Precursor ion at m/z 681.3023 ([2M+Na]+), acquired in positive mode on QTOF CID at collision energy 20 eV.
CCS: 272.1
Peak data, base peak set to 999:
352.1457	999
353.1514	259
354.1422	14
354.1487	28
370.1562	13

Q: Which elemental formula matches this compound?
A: C18H23N3OS
Q: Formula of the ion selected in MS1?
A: C36H46N6NaO2S2+
Q: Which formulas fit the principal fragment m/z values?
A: 352.1457 C18H23N3NaOS+
Q: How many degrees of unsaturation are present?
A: 9
